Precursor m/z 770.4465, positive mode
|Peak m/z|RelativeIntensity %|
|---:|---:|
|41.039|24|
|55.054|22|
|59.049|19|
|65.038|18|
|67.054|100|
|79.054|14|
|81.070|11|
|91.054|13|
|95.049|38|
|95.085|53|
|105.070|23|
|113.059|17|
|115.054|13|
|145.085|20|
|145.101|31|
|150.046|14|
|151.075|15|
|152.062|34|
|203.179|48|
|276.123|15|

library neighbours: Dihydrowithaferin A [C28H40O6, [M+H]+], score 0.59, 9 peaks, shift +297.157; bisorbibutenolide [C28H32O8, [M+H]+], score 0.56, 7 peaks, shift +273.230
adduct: [M+H]+
formula: C43H63NO11
smiles: COC1CC(OC2C(C)=CCC3CC(CC4(CCC(C)C(C5CCCCC5)O4)O3)OC(=O)C3C=C(C)C(=NO)C4OCC(=CC=CC2C)C34O)OC(C)C1O
name: selamectin
instrument: Orbitrap ID-X, MSn scans merged into one pseudo-MS2
collision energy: stepped or merged NCE 20/30/40/60
